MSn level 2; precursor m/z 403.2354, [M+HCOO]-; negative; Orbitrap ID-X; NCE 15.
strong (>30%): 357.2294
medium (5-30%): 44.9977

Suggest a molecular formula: C20H30N4O2. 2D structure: CC(NC(=O)CC1CCCCC1)C(=O)NC1CCN(c2ccccn2)C1.
